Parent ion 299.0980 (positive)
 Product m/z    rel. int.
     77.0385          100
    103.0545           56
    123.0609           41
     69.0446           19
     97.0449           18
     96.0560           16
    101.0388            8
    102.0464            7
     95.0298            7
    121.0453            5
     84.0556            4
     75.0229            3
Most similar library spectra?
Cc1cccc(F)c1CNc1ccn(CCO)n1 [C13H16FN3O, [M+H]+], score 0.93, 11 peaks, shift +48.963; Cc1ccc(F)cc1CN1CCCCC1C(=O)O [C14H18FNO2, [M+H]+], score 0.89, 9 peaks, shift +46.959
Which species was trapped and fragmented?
[M+H]+
Possible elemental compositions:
C7H10F4N8O (-2.2 ppm), C12H15FN4O2S (+2.5 ppm), C10H20FN2O3PS (-3.0 ppm), C15H20ClO2P (+6.0 ppm), C11H19FO6S (+7.0 ppm); 44 CHNOPSFCl formulas within 10 ppm
From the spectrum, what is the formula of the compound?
C12H15FN4O2S
What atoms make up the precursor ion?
C12H16FN4O2S+
Peaks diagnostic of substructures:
77.0385 = phenyl
Annotated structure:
O=S(=O)(NCc1ncn(C)n1)c1cc(C)c(F)c(C)c1
Instrument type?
Bruker timsTOF Pro 2
Which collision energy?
60 eV
CCS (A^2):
170.4
